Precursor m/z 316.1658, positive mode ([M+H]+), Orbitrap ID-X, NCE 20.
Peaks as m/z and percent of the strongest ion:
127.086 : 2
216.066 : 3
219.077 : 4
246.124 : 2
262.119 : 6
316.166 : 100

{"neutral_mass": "315.1583", "candidate_formulas": "C17H21N3O3 (+0.7 ppm), C12H24F3N3OS (-2.2 ppm), C11H27Cl2N5O (-2.4 ppm), C14H25ClF3NO (+2.7 ppm), C15H26NO4P (-4.5 ppm); 17 CHNOPSFCl formulas within 5 ppm", "formula": "C17H21N3O3", "fragments": "262.119 C13H16N3O3+, 219.077 C11H11N2O3+, 216.066 C12H10NO3+", "rdbe": "9", "smiles": "O=C(c1cc(-c2ccco2)on1)N1CCCN(C2CCC2)CC1", "name": "(4-cyclobutyl-1,4-diazepan-1-yl)(5-(furan-2-yl)isoxazol-3-yl)methanone"}
